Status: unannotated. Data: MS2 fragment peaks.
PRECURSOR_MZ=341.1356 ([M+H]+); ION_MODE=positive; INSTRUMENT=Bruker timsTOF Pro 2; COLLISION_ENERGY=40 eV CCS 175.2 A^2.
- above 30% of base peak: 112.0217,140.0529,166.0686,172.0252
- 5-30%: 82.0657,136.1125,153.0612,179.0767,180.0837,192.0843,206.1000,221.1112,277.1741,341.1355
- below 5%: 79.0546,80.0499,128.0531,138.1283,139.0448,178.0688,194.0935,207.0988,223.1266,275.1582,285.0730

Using [M+H]+, the arithmetic 341.1356 - 1.0073 gives 340.1283 Da for M.
Candidate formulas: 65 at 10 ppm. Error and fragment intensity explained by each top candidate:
C14H18F2N6S +0.4 ppm, 88%
C16H24N2O2S2 +1.2 ppm, 99%
C11H19F3N6OS -2.9 ppm, 86%
C13H22F2N2O4S +4.4 ppm, 76%
C9H21FN8OS2 +5.7 ppm, 96%
Coverage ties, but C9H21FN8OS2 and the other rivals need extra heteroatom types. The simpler C16H24N2O2S2 is right (+1.2 ppm; RDBE 6).
Reading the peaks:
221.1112 C12H17N2S+, loss of C4H8O2S
179.0767 C10H13NS+, loss of C6H12NO2S
166.0686 C9H12NS+, loss of C7H13NO2S
140.0529 C7H10NS+, loss of C9H15NO2S
112.0217 C5H6NS+, loss of C11H19NO2S
Assign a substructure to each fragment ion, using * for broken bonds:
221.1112 *N1CCC(c2nc3c(s2)CCCC3)CC1
140.0529 *c1nc2c(s1)CCCC2
So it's C=C(C)CS(=O)(=O)N1CCC(c2nc3c(s2)CCCC3)CC1, which fits C16H24N2O2S2.
